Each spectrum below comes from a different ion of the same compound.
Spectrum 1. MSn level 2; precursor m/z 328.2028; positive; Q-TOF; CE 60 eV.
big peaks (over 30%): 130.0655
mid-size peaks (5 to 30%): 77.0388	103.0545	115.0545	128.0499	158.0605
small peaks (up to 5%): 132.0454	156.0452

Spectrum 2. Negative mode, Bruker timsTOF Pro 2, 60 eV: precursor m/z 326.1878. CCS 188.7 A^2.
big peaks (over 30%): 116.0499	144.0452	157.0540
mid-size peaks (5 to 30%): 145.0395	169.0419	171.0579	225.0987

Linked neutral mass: 327.1955 from 328.2028 as [M+H]+; 327.1951 from 326.1878 as [M-H]-
{"formula": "C19H25N3O2", "fragments": "from the [M-H]- precursor, 171.0579 C10H7N2O-; 157.0540 C10H7NO-; 144.0452 C9H6NO-; 116.0499 C8H6N-", "smiles": "C1CC(NCc2cc3ccccc3nc2O)CCN1C(=O)C(C)C"}
